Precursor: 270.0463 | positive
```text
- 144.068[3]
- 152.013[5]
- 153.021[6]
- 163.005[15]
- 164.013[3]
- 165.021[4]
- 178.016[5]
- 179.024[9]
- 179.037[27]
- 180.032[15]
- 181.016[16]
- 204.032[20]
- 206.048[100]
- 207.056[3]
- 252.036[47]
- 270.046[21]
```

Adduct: [M+H]+
Candidate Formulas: C11H12ClN3OS (+0.2 ppm), C8H15NO5S2 (-0.5 ppm), C10H12N3O2PS (+0.9 ppm), C6H7ClF3N7 (-5.0 ppm); 17 CHNOPSFCl formulas within 5 ppm
Formula: C11H12ClN3OS
Fragments: 252.036 C11H11ClN3S+, 207.056 C10H10ClN3+, 206.048 C10H9ClN3+, 204.032 C10H7ClN3+, 180.032 C8H7ClN3+, 178.016 C8H5ClN3+, 165.021 C8H6ClN2+, 163.005 C8H4ClN2+
Rdbe: 7
Groups: pyridine, aryl chloride
Smiles: C[S+]([O-])CCNc1ccc2cc(Cl)cnc2n1
Instrument: Orbitrap ID-X
Collision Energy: NCE 15/20/60 merged
